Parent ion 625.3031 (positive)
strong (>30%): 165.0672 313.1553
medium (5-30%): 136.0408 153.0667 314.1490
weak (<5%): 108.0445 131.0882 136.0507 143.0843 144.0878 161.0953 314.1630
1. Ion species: [2M+H]+
2. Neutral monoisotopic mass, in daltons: 312.1474
3. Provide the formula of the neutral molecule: C18H20N2O3
4. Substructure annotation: amide; benzene ring; pyridine
5. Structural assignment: Cc1cc(C(=O)NCC2CCOC2c2ccccc2)cc(O)n1
6. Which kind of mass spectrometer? Bruker timsTOF Pro 2
7. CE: 40 eV
8. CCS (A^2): 243.3
